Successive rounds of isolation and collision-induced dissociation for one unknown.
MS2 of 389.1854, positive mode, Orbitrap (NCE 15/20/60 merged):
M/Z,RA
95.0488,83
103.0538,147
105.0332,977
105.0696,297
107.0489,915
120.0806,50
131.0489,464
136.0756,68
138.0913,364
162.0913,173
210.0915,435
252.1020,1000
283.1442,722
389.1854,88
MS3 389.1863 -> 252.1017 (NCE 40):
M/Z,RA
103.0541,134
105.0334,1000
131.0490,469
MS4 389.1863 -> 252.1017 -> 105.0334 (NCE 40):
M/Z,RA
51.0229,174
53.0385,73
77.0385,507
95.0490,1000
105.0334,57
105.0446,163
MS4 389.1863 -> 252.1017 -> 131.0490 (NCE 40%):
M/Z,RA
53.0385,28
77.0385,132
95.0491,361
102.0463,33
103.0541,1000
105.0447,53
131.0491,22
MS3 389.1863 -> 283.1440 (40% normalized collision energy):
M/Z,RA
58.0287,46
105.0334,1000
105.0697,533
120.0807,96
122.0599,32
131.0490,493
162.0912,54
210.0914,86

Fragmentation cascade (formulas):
C24H25N2O3+ -(C8H11NO)-> C16H14NO2+ -(C9H9NO)-> C7H5O+
C24H25N2O3+ -(C8H11NO)-> C16H14NO2+ -(C7H7NO)-> C9H7O+
C24H25N2O3+ -(C7H6O)-> C17H19N2O2+
1. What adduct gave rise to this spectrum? [M+H]+
2. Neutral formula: C24H24N2O3
3. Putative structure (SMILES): C(=O)(NC(CC(=O)N(C)Cc1ccc(O)cc1)c1ccccc1)c1ccccc1
